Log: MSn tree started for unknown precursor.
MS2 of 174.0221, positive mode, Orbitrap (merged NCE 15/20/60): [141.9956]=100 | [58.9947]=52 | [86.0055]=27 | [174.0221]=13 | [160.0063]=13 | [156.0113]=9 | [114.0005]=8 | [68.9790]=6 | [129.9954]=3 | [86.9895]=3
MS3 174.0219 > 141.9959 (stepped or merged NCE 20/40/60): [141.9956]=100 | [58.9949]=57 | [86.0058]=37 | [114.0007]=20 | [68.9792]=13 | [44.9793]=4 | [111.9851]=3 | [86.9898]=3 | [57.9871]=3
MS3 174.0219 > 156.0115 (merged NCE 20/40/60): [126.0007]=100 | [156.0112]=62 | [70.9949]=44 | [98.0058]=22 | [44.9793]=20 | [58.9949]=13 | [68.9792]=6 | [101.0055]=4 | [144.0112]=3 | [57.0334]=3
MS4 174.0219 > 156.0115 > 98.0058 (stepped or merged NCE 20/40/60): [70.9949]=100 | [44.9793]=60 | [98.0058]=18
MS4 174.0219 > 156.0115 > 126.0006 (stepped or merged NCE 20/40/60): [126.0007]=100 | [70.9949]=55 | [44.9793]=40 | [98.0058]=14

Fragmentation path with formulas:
C6H8NO3S+ -(CH4O)-> C5H4NO2S+
C6H8NO3S+ -(H2O)-> C6H6NO2S+ -(C2H2O2)-> C4H4NS+
C6H8NO3S+ -(H2O)-> C6H6NO2S+ -(CH2O)-> C5H4NOS+
Question: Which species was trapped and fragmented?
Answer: [M+H]+
Question: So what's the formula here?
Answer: C6H7NO3S
Question: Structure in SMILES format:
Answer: COCc1ncsc1C(=O)O
